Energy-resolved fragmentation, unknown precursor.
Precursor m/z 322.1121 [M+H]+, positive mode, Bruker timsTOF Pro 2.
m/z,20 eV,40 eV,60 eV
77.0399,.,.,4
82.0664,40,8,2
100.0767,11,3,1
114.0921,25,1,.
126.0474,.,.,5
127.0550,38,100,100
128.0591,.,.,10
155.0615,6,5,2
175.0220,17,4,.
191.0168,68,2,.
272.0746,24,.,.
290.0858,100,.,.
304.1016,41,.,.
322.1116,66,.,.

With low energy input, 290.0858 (C15H16NO3S+) is the prominent product ion; with high energy input, 127.0550 (C10H7+) is.
- Candidate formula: C16H19NO4S
- Identify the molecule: [(2S,4R)-4-methoxy-1-(naphthalene-2-sulfonyl)pyrrolidin-2-yl]methanol
- SMILES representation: COC1CC(CO)N(S(=O)(=O)c2ccc3ccccc3c2)C1
